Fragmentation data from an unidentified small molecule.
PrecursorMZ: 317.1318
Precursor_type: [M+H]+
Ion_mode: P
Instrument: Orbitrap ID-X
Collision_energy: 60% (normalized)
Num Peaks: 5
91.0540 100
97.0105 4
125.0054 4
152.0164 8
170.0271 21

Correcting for [M+H]+, the parent compound comes out at 317.1318 - 1.0073 = 316.1245 Da.
Of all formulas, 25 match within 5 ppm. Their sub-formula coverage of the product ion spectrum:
C17H20N2O2S -0.1 ppm, 100%
C15H14F2N6 -0.9 ppm, 89%
C10H20N8S2 -2.2 ppm, 91%
C14H21FN2O3S -3.7 ppm, 100%
C12H15F3N6O -4.5 ppm, 89%
Coverage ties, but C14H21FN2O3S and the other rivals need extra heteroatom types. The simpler C17H20N2O2S is right (-0.1 ppm; RDBE 9).
Explaining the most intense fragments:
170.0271 C7H8NO2S+, loss of C10H13N
152.0164 C7H6NOS+, loss of C10H15NO
125.0054 C6H5OS+, loss of C11H16N2O
91.0540 C7H7+, loss of C10H14N2O2S; benzyl/tropylium
Matched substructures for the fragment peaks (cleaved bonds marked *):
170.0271 *c1sc(N)c(C(=O)OCC)c1*
91.0540 *Cc1ccccc1
What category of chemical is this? Thienopyridines
The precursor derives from Tinoridine (C17H20N2O2S), SMILES CCOC(=O)c1c(N)sc2c1CCN(Cc1ccccc1)C2.
